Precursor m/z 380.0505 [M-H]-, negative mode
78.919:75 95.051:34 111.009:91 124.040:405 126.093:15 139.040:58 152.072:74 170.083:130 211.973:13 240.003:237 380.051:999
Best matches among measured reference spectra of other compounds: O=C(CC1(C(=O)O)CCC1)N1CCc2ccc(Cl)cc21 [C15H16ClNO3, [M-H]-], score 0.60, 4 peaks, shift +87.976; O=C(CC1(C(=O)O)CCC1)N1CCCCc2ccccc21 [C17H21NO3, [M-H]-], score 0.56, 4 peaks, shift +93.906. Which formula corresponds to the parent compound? C17H20BrNO4. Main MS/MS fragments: 240.003 C10H11BrNO-, 170.083 C8H12NO3-, 124.040 C6H6NO2-, 111.009 C5H3O3-, 78.919 Br-. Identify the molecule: 1-{[(6-bromo-3,4-dihydro-2H-1-benzopyran-4-yl)(methyl)carbamoyl]methyl}cyclobutane-1-carboxylic acid. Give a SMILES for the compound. CN(C(=O)CC1(C(=O)O)CCC1)C1CCOc2ccc(Br)cc21. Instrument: Bruker timsTOF Pro 2. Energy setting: stepped 20/40/60 eV. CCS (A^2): 180.8.
